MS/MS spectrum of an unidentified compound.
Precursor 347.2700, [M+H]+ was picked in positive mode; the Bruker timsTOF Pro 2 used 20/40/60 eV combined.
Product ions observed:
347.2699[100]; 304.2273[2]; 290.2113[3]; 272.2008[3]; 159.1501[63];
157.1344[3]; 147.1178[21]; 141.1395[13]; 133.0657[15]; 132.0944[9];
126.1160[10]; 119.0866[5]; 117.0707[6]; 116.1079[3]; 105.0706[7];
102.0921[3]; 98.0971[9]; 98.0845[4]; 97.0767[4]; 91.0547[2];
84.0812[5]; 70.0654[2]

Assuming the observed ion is [M+H]+, M is 347.2700 - 1.0073 = 346.2627 Da.
12 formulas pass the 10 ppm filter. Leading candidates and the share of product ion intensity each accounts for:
C18H35FN2O3 -1.3 ppm, 62%
C21H34N2O2 +2.0 ppm, 96%
C14H31FN8O +6.5 ppm, 71%
C18H38N2O2S -7.7 ppm, 62%
C17H30N8 +9.8 ppm, 55%
Fragments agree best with C21H34N2O2, which has 6 rings plus double bonds and a +2.0 ppm error.
Interpretation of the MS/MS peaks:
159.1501 C8H19N2O+, loss of C13H16O
147.1178 C11H15+, loss of C10H20N2O2
141.1395 C8H17N2+, loss of C13H18O2
133.0657 C9H9O+, loss of C12H26N2O
132.0944 C10H12+, loss of C11H23N2O2
126.1160 C7H14N2+, loss of C14H21O2
117.0707 C9H9+, loss of C12H26N2O2
105.0706 C8H9+, loss of C13H26N2O2
98.0971 C6H12N+, loss of C15H23NO2
Fragment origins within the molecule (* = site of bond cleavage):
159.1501 *N1CCN(CC(C)O)CC1C
147.1178 *Cc1ccc(C(C)(C)C)cc1
141.1395 *C(C)CN1CCN(*)C(C)C1
133.0657 *C(=O)CCc1ccc(*)cc1
Matched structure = 3-(4-tert-butylphenyl)-1-[4-(2-hydroxypropyl)-2-methylpiperazin-1-yl]propan-1-one, C21H34N2O2, CC(O)CN1CCN(C(=O)CCc2ccc(C(C)(C)C)cc2)C(C)C1
